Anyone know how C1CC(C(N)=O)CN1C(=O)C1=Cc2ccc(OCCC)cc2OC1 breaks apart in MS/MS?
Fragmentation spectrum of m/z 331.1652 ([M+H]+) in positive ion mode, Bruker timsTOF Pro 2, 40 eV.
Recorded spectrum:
131.050[0.05] C9H7O+
147.044[0.13] C9H7O2+
175.040[1.00] C10H7O3+
217.086[0.05] C13H13O3+
